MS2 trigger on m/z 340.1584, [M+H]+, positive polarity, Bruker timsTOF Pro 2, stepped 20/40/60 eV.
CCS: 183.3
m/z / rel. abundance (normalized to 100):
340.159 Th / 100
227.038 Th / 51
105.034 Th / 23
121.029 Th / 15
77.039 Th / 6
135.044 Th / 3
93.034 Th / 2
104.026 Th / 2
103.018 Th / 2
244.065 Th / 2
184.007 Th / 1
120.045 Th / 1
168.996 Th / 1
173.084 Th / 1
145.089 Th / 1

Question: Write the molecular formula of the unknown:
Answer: C17H25NO4S
Question: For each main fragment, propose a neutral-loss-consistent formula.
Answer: 227.038 C10H11O4S+; 105.034 C7H5O+; 77.039 C6H5+
Question: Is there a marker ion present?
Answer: 105.034 = benzoyl; 77.039 = phenyl
Question: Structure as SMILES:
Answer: COCCS(=O)(=O)c1ccc(C(=O)N2CCCC2C(C)C)cc1
Question: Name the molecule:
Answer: 1-[4-(2-methoxyethanesulfonyl)benzoyl]-2-(propan-2-yl)pyrrolidine
